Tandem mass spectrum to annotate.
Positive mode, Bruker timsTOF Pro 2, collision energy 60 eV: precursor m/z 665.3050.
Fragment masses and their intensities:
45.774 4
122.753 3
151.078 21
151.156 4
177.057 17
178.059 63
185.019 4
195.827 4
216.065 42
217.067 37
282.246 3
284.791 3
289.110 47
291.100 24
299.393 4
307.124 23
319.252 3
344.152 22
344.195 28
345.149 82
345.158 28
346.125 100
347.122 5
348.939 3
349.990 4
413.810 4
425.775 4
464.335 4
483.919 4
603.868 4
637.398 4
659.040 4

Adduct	[2M+Na]+
Precursor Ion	C34H46N2NaO10+
Fragments	291.100 C17H16NaO3+; 216.065 C12H10NO3+
Formula	C17H23NO5
Smiles	c1cc(C(=O)NC(C)(CC(=O)O)C(C)C)cc2c1OCCCO2
